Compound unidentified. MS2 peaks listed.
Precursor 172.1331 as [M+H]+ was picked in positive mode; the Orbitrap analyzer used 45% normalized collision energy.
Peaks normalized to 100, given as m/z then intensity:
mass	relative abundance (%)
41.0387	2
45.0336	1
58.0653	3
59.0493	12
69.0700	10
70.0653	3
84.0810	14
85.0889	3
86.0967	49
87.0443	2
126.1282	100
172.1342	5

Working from [M+H]+: M = 172.1331 - 1.0073 = 171.1258 Da.
Got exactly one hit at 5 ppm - C9H17NO2, -0.6 ppm error, RDBE 2.
Major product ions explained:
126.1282 C8H16N+, loss of formic acid (or H2O + CO) (CH2O2)
86.0967 C5H12N+, loss of C4H6O2
84.0810 C5H10N+, loss of C4H8O2; tetrahydropyridinium (piperidine type)
69.0700 C5H9+, loss of C4H9NO2
59.0493 C3H7O+, loss of C6H11NO
Likely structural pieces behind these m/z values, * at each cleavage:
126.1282 *C(C)(C)N1CCCCC1
86.0967 *N1CCCCC1
84.0810 *N1CCCCC1
69.0700 *CCCCC*
Identified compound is 2-methyl-2-(piperidin-1-yl)propanoic acid; C9H17NO2; CC(C)(C(=O)O)N1CCCCC1
How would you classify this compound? Organic acids and derivatives / Carboxylic acids and derivatives
